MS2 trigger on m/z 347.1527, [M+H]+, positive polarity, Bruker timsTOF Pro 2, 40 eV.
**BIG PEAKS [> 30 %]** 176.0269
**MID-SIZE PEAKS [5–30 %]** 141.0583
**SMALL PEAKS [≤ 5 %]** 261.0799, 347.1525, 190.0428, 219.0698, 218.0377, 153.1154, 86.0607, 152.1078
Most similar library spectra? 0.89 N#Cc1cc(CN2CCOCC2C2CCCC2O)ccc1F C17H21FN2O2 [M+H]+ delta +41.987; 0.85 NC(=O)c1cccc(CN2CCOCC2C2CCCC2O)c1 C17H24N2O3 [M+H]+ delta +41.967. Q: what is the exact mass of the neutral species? 346.1448. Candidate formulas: C19H23ClN2O2 (+1.8 ppm), C9H23FN6O5S (+5.7 ppm), C12H26O11 (-6.0 ppm), C9H27ClN8S2 (-9.9 ppm); 72 CHNOPSFCl formulas within 10 ppm. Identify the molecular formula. C19H23ClN2O2. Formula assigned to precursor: C19H24ClN2O2+. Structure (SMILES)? OC1CCCC1C1COCCN1Cc1cc(Cl)cc2cccnc12.
